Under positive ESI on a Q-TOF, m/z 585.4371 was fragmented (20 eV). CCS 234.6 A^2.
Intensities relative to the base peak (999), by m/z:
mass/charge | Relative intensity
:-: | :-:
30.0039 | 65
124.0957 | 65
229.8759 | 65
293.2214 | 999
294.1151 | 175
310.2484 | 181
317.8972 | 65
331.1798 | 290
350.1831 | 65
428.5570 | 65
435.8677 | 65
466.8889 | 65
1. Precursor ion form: [2M+H]+
2. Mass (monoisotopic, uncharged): 292.2151
3. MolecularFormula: C17H28N2O2
